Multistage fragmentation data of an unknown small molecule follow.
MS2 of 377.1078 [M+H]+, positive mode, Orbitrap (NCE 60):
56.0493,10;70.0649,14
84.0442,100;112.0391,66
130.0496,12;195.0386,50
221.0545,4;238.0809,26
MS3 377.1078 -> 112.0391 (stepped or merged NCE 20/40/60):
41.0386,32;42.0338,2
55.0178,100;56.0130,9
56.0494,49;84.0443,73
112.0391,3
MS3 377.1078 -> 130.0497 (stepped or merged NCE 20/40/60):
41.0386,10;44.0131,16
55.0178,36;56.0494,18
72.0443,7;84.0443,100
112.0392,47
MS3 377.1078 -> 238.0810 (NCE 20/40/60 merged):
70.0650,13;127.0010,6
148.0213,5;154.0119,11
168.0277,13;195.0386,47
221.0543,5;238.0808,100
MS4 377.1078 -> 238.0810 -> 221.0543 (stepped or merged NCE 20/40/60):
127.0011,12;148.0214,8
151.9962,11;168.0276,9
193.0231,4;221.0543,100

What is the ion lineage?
C17H18FN4O3S+ -(C12H12FN3OS)-> C5H6NO2+
C17H18FN4O3S+ -(C6H5NO3)-> C11H13FN3S+ -(H3N)-> C11H10FN2S+
FORMULA: C17H17FN4O3S
SMILES: O=C(CN1C(=O)CCC1=O)N1CCN(c2nc3c(F)cccc3s2)CC1
